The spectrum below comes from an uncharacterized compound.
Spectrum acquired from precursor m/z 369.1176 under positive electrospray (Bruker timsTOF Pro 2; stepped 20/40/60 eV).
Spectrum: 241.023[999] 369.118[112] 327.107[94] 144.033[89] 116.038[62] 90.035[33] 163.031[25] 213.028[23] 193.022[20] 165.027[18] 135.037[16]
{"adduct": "[M+H]+", "formula": "C16H15F3N4O3", "groups": "amide; benzene ring; piperazine; trifluoromethyl", "smiles": "CC(=O)N1CCN(C(=O)c2ccc(-c3noc(C(F)(F)F)n3)cc2)CC1"}
